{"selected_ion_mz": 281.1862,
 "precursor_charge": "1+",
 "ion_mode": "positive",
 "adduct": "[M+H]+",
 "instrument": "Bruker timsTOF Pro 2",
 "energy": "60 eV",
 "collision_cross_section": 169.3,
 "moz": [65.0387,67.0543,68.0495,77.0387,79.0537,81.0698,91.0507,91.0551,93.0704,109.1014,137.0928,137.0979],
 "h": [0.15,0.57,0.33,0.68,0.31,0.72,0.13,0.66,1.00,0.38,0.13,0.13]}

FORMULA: C15H24N2O3
SMILES: COC1CC(C(N)=O)N(C(=O)C=C2CCC(C)CC2)C1
